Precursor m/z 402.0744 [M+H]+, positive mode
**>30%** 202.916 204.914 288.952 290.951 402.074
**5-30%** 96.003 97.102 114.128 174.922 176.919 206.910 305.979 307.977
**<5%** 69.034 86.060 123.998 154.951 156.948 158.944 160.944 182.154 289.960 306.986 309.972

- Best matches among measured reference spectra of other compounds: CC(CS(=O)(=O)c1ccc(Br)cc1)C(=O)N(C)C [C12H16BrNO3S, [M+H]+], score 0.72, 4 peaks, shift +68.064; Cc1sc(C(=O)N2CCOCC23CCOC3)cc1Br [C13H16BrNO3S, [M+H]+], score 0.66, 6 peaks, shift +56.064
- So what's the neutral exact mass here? 401.0660
- what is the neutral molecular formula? C17H24BrNO3S
- Interpreted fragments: 305.979 C10H13BrNO3S+; 288.952 C10H10BrO3S+; 202.916 C6H4BrOS+; 174.922 C5H4BrS+; 114.128 C7H16N+; 97.102 C7H13+; 96.003 C5H4S+; 86.060 C4H8NO+
- Give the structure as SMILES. CC1CCCC(NC(=O)C(C)CS(=O)(=O)c2ccc(Br)cc2)C1
- Which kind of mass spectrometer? Bruker timsTOF Pro 2
- Collision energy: stepped 20/40/60 eV
- CCS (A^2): 192.2
